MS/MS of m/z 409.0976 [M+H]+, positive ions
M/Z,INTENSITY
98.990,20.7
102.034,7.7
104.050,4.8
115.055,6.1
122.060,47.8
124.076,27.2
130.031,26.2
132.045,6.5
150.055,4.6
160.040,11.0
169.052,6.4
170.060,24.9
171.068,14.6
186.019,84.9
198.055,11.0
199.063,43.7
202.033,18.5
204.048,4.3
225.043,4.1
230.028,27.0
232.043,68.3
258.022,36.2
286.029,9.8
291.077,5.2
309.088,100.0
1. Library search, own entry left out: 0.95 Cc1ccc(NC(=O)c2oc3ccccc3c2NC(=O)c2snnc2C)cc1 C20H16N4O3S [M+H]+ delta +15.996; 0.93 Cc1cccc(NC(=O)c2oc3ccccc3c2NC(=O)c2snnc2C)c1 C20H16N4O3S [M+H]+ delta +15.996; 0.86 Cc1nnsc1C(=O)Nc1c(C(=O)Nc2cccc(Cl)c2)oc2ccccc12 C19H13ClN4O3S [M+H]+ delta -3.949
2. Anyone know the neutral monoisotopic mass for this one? 408.0892
3. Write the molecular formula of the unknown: C20H16N4O4S
4. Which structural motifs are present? amide; methoxy; benzene ring; furan
5. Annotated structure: COc1ccc(NC(=O)c2oc3ccccc3c2NC(=O)c2snnc2C)cc1
6. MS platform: Bruker timsTOF Pro 2
7. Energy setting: 20/40/60 eV combined
8. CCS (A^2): 201.6
